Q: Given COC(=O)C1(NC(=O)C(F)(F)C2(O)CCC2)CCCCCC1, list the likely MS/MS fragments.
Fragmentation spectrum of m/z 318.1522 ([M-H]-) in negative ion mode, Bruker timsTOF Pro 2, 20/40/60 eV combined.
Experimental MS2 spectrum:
**large, over 30%** 152.0879,172.0940 [C9H12F2N-],216.0837 [C10H12F2NO2-],318.1520 [C15H22F2NO4-]
**medium, 5 to 30%** 93.0151,121.0471 [C5H7F2O-],222.1298 [C13H17FNO-]
**small, up to 5%** 196.0774 [C10H11FNO2-]
Ion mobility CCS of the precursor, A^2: 178.9
